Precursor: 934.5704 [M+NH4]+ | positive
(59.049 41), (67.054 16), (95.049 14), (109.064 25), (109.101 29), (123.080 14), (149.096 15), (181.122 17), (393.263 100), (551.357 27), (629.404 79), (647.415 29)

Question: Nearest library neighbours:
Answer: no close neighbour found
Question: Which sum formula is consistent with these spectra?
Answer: C47H80O17
Question: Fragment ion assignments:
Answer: 647.415 C37H59O9+, 551.357 C31H51O8+, 393.263 C23H37O5+, 109.101 C8H13+, 59.049 C3H7O+
Question: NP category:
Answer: Polyketides; Polyethers; Polyether ionophores
Question: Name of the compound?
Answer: Maduramicin
Question: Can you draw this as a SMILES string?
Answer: COC1CC(OC2CC(C3OC(C)(O)C(C)CC3C)OC2C2(C)CCC(C3(C)CCC4(CC(O)C(C)C(C(C)C5OC(O)(CC(=O)O)C(C)C(OC)C5OC)O4)O3)O2)OC(C)C1OC
Question: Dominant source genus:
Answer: Actinomadura
Question: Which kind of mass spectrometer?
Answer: Orbitrap ID-X
Question: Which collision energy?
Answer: merged NCE 15/20/60
